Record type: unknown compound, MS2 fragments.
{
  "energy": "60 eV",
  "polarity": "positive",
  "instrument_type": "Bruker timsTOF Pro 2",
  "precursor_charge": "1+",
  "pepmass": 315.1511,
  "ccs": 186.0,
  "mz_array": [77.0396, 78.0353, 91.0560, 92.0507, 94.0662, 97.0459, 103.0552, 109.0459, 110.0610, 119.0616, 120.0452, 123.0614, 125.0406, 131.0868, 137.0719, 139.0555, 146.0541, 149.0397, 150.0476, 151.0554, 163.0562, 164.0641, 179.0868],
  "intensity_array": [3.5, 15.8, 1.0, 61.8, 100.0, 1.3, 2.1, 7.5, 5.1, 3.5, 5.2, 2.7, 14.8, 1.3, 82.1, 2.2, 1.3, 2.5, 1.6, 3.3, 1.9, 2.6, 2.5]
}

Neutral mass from [M+H]+: 315.1511 - 1.0073 = 314.1438 Da.
Formula: C18H19FN2O2, +2.4 ppm, RDBE 10 (one of 40 candidates at 10 ppm).
Proposed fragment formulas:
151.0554 C9H8FO+, loss of C9H12N2O
125.0406 C7H6FO+, loss of C11H14N2O
109.0459 C7H6F+, loss of C11H14N2O2; fluorobenzyl
Proposed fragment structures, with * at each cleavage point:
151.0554 *c1ccc(F)cc1OC(*)(C)C
What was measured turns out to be Cc1cncc(C(=O)NC2CC(C)(C)Oc3cc(F)ccc32)c1, i.e. C18H19FN2O2.
